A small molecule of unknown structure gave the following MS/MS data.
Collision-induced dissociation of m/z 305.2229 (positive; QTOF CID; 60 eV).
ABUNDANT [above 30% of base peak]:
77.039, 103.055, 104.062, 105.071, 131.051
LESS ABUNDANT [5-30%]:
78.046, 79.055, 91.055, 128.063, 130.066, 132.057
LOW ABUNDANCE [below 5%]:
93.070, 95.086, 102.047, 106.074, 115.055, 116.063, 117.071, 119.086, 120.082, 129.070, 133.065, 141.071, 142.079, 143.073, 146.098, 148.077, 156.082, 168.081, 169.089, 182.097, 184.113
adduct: [M+H]+
neutral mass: 304.2151
precursor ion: C18H29N2O2+
fragments: 131.051 C9H7O+; 105.071 C8H9+; 103.055 C8H7+; 79.055 C6H7+; 77.039 C6H5+
formula: C18H28N2O2
smiles: CN(C)CCc1ccc(C(=O)NC2CCOC(C)(C)C2)cc1
